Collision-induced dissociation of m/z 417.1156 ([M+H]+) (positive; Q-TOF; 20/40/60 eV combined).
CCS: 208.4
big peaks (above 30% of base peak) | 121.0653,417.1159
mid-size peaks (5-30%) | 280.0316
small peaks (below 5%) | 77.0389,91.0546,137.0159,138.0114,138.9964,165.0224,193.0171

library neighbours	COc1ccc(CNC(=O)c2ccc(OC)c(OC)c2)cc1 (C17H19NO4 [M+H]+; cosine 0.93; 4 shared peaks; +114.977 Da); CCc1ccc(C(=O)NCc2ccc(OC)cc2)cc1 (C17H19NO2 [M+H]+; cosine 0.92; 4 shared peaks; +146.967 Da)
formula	C20H21ClN4O2S
diagnostic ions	121.0653 = methoxybenzyl; 91.0546 = benzyl/tropylium; 77.0389 = phenyl
name	2-{[5-(4-chlorophenyl)-4-ethyl-4H-1,2,4-triazol-3-yl]sulfanyl}-N-[(4-methoxyphenyl)methyl]acetamide
smiles	CCn1c(SCC(=O)NCc2ccc(OC)cc2)nnc1-c1ccc(Cl)cc1
